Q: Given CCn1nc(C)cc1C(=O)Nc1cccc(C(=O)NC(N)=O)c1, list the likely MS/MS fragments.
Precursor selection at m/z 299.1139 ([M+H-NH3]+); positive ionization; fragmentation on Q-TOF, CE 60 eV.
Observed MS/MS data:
75.024 6 C6H3+
83.061 5 C4H7N2+
90.034 4 C6H4N+
109.040 100 C5H5N2O+
